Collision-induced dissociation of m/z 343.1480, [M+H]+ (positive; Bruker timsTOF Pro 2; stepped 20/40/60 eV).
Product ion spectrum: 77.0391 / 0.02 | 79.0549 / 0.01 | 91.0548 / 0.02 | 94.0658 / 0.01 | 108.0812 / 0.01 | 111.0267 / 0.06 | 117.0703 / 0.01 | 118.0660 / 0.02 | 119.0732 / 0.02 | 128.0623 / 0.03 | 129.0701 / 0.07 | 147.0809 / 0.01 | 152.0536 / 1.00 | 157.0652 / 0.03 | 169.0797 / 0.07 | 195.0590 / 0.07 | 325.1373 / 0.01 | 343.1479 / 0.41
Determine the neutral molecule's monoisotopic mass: 342.1402
Parent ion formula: C19H23N2O2S+
Formula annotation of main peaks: 195.0590 C9H11N2OS+; 169.0797 C8H13N2S+; 152.0536 C8H10NS+; 129.0701 C10H9+
Which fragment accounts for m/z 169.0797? C8H13N2S+
m/z 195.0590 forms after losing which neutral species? C10H12O
Key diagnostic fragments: 91.0548 = benzyl/tropylium
Molecular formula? C19H22N2O2S
Unsaturation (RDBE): 10
Substructures: amide; alcohol; benzene ring; thiazole
Please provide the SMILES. O=C(NCc1nc2c(s1)CCCC2)C1(O)CCc2ccccc2C1
What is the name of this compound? 2-hydroxy-N-[(4,5,6,7-tetrahydro-1,3-benzothiazol-2-yl)methyl]-1,2,3,4-tetrahydronaphthalene-2-carboxamide
